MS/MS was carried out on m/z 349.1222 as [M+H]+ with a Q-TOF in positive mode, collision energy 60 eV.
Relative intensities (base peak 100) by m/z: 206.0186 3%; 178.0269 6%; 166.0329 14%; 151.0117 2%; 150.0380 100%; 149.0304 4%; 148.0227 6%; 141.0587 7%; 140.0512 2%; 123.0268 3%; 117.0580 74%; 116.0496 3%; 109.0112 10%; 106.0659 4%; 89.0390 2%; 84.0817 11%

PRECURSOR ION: C17H21N2O4S+
FORMULA: C17H20N2O4S
RDBE: 9
GROUPS: carboxylic acid, amide, lactam, thioether, benzene ring, piperidine
SMILES: O=C(CCN1C(=O)CSc2ccccc21)N1CCCCC1C(=O)O
